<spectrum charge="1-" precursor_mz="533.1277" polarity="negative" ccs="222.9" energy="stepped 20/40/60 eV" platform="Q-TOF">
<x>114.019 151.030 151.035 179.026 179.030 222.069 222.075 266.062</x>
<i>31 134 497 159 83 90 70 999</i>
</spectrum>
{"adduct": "[2M-H]-", "precursor_ion": "C22H25N6O6S2-", "formula": "C11H13N3O3S", "rdbe": "7", "groups": "carboxylic acid, amide, thiophene, pyrazole", "smiles": "Cc1nn(C)c2sc(C(=O)NC(C)C(=O)O)cc12", "name": "2-({1,3-dimethyl-1H-thieno[2,3-c]pyrazol-5-yl}formamido)propanoic acid"}
